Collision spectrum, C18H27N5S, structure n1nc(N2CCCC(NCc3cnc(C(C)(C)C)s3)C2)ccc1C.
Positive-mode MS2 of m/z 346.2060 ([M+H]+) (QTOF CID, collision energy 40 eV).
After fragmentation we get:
M/Z & I (%) \\
91.0547 & 2 \\
93.0700 & 4 \\
96.0812 & 20 \\
97.0107 & 2 \\
113.0424 & 2 \\
120.0814 & 36 \\
122.0713 & 8 \\
127.0573 & 4 \\
137.0426 & 48 \\
139.0432 & 7 \\
148.0873 & 6 \\
154.0692 & 100 \\
156.0661 & 5 \\
174.1029 & 3 \\
176.1187 & 33 \\
191.1288 & 3 \\
